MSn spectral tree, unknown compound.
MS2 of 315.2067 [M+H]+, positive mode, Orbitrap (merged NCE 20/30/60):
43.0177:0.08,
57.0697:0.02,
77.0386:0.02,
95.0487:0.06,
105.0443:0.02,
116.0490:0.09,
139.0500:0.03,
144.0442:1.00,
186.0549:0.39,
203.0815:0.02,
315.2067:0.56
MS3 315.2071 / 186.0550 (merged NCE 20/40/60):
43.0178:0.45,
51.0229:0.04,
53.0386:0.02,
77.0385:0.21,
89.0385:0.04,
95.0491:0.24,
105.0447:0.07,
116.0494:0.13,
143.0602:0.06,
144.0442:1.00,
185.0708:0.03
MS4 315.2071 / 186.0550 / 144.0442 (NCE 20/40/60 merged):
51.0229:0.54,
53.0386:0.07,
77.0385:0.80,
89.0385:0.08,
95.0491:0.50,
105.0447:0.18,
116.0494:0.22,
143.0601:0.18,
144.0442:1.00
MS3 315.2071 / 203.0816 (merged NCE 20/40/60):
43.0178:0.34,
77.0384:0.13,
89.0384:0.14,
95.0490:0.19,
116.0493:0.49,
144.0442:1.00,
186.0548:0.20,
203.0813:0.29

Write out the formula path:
C19H27N2O2+, minus C8H19N gives C11H8NO2+, minus C2H2O gives C9H6NO+
C19H27N2O2+, minus C8H16 gives C11H11N2O2+
FORMULA	C19H26N2O2
SMILES	CCCCC(CC)CNC(=O)c1c(-c2ccccc2)noc1C
